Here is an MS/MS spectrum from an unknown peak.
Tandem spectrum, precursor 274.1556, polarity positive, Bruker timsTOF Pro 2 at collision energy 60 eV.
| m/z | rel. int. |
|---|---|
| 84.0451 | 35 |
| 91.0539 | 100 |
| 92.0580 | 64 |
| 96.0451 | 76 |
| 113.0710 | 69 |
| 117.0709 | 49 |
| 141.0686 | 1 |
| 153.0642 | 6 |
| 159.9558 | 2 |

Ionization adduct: [M+H]+
Which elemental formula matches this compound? C15H19N3O2
Resolved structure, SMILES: Cc1cc(CNC(=O)NCCc2ccccc2C)no1
